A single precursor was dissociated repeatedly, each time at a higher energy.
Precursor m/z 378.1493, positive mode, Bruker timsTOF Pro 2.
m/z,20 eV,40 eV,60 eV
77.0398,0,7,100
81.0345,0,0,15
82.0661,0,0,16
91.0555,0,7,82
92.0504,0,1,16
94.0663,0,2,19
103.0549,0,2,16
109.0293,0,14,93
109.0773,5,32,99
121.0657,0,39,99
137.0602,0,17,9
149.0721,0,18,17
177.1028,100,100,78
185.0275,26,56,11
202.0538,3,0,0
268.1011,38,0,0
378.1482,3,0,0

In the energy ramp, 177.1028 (C10H13N2O+) starts as the base peak and 77.0398 (C6H5+) ends as it.
ADDUCT	[M+H]+
FRAGMENTS	268.1011 C13H18NO3S+, 185.0275 C8H9O3S+, 177.1028 C10H13N2O+, 149.0721 C8H9N2O+, 121.0657 C8H9O+, 109.0773 C6H9N2+, 103.0549 C8H7+, 91.0555 C7H7+
FORMULA	C18H23N3O4S
SMILES	CCOc1ccc(S(=O)(=O)NC2(c3noc(C4CC4)n3)CCCC2)cc1
